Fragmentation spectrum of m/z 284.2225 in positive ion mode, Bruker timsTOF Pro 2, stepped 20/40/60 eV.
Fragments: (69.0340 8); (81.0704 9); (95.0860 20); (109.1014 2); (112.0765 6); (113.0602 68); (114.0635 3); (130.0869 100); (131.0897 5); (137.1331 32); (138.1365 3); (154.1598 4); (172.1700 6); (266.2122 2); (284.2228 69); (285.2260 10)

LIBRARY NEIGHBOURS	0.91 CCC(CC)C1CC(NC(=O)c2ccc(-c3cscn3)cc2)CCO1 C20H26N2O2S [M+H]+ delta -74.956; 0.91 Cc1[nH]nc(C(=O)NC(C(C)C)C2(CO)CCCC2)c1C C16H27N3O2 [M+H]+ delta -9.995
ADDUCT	[M+H]+
CANDIDATE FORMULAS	C16H29NO3 (+1.7 ppm), C14H26FN5 (-7.1 ppm), C9H26FN7O2 (+7.1 ppm)
FORMULA	C16H29NO3
RDBE	3
SMILES	CC1CC(C)(C)CC(CO)(NC(=O)C2CCOC2C)C1
